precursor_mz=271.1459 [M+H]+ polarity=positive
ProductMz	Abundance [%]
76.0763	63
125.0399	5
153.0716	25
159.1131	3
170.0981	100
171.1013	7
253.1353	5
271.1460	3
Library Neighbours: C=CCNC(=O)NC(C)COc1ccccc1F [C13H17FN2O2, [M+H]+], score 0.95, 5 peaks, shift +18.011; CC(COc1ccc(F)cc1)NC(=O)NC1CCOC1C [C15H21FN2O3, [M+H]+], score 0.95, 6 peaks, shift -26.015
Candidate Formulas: C10H20F2N2O4 (-1.8 ppm), C13H19FN2O3 (+2.4 ppm), C8H23ClN6S (-2.7 ppm), C16H18N2O2 (+6.6 ppm); 20 CHNOPSFCl formulas within 10 ppm
Formula: C13H19FN2O3
Fragments: 170.0981 C9H13FNO+; 153.0716 C9H10FO+; 76.0763 C3H10NO+
Rdbe: 5
Smiles: CC(O)CNC(=O)NC(C)COc1ccc(F)cc1
Instrument: Bruker timsTOF Pro 2
Collision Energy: 20 eV
Ccs: 162.5
